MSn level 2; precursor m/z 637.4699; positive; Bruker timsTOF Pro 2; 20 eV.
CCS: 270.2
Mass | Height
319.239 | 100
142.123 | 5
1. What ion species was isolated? [2M+H]+
2. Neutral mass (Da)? 318.2307
3. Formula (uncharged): C19H30N2O2
4. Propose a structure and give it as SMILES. O=C(NC1CCOC2(CCC2)C1)NC1CC2CC1C1CCCC21
5. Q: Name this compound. 3-{5-oxaspiro[3.5]nonan-8-yl}-1-{tricyclo[5.2.1.0,2,6]decan-8-yl}urea
